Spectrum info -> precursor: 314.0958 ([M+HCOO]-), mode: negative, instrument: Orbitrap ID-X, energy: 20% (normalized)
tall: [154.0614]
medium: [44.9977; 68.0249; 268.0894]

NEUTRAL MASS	269.0976
FORMULA	C12H13F2N3O2
RDBE	7
SMILES	c1(C(O)(Cn2cncn2)C(C)O)ccc(F)cc1F
